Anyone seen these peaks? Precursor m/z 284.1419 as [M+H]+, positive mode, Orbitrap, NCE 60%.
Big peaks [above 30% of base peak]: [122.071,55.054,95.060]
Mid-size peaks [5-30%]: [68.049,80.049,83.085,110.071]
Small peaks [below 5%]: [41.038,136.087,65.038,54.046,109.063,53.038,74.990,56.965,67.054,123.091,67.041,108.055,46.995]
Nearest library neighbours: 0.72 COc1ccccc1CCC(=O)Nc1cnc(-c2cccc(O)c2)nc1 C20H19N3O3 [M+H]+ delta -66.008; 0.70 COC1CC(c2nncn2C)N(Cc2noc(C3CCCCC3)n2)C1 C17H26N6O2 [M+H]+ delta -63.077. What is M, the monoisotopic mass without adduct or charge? 283.1354. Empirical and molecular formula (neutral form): C13H21N3O2S. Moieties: sulfone. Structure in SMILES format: O=S(=O)(CCn1cc(C2CC2)nn1)C1CCCCC1.
